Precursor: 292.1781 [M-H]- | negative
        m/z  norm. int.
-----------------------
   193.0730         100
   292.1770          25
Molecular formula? C14H23N5O2. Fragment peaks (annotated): 193.0730 C8H9N4O2-. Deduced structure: CC1(C)CCN(C(=O)NCc2nnc(C3CCCO3)[nH]2)C1. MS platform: Bruker timsTOF Pro 2. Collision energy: 20 eV. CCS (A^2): 190.7.
